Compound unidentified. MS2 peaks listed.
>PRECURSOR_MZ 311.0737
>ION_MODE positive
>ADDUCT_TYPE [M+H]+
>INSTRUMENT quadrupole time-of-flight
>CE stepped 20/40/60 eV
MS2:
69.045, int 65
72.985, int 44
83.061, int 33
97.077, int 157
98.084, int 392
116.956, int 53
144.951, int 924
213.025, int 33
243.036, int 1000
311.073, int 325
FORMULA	C13H15ClN4OS
SMILES	CN1CCN(C(=O)c2ccc(Cl)s2)CC1c1ncc[nH]1
